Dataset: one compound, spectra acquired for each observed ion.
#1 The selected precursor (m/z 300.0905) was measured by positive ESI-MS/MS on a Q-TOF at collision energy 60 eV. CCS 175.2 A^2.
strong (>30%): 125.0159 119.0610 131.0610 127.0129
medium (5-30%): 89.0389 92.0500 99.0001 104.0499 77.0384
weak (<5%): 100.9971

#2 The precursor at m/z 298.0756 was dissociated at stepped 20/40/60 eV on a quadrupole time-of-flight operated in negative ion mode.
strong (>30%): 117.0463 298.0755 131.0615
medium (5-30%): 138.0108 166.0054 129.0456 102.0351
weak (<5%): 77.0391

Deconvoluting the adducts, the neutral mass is 299.0832 from 300.0905 as [M+H]+; 299.0829 from 298.0756 as [M-H]-.
{"formula": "C16H14ClN3O", "fragments": "from the [M+H]+ precursor, 131.0610 C8H7N2+; 125.0159 C7H6Cl+; 119.0610 C7H7N2+; 104.0499 C7H6N+; 89.0389 C7H5+", "smiles": "O=C(Cn1cnc2ccccc21)NCc1ccc(Cl)cc1"}
